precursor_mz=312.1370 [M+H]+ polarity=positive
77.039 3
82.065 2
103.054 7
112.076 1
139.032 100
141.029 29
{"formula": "C16H22ClNO3", "groups": "ester, alcohol, methoxy, tertiary amine, benzene ring, piperidine, aryl chloride", "smiles": "COC(=O)C(O)C1CCN(Cc2ccc(Cl)c(C)c2)CC1", "name": "methyl 2-{1-[(4-chloro-3-methylphenyl)methyl]piperidin-4-yl}-2-hydroxyacetate", "instrument": "Bruker timsTOF Pro 2", "collision_energy": "40 eV", "ccs": "172.7"}
